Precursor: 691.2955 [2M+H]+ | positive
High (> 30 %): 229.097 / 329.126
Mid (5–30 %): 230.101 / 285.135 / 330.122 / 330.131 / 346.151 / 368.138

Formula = C16H19N5O4
Fragments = 346.151 C16H20N5O4+, 285.135 C15H17N4O2+, 229.097 C13H13N2O2+
Smiles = NC(=O)C(NC(=O)c1ccc2c(c1)[nH]c(=O)n2C1CCCC1)C(N)=O
Instrument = Bruker timsTOF Pro 2
Collision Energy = 40 eV
Ccs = 267.6
